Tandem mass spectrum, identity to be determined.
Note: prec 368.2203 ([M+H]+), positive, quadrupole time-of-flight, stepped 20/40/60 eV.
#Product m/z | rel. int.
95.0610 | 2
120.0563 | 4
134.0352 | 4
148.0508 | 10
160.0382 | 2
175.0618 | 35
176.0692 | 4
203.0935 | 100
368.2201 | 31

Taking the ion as [M+H]+, the neutral mass is 368.2203 - 1.0073 = 367.2130 Da.
Of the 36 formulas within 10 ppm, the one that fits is C19H25N7O (+2.6 ppm, RDBE 11).
Observed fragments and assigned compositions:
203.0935 C10H11N4O+, loss of C9H15N3
175.0618 C8H7N4O+, loss of C11H19N3
148.0508 C7H6N3O+, loss of C12H20N4
134.0352 C6H4N3O+, loss of C13H22N4
120.0563 C6H6N3+, loss of C13H20N4O
Possible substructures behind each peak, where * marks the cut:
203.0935 *C(=O)c1cn(CC)nc1-c1cnn(C)c1
175.0618 *C(=O)c1cn(*)nc1-c1cnn(C)c1
Name: 1-ethyl-1'-methyl-4-[4-(3-methyl-1H-pyrazol-4-yl)piperidine-1-carbonyl]-1H,1'H-3,4'-bipyrazole; Formula: C19H25N7O; SMILES: CCn1cc(C(=O)N2CCC(c3c[nH]nc3C)CC2)c(-c2cnn(C)c2)n1
